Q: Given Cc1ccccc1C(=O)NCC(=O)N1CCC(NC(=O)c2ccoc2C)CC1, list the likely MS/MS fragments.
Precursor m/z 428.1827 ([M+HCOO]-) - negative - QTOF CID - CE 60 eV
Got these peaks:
m/z (Th), Abund
81.0350, 435
91.0553, 25
122.0603, 35
123.0323, 144
124.0394, 285
125.0716, 25
128.0498, 96
130.0659, 112
136.0757, 66
146.0609, 82
150.0927, 36
174.0558, 225
178.0865, 25
179.1190, 147
191.0820, 171
207.1150, 1000
Collision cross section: 202.5
